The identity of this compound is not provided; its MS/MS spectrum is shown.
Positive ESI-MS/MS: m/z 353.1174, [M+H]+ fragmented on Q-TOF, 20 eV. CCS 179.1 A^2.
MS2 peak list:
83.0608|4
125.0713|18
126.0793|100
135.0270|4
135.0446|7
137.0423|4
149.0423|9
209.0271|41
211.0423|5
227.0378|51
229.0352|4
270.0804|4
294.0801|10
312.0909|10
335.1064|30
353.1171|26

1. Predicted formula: C16H20N2O5S
2. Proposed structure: Cc1noc(C)c1N(C)S(=O)(=O)c1cc(C(=O)O)ccc1C(C)C
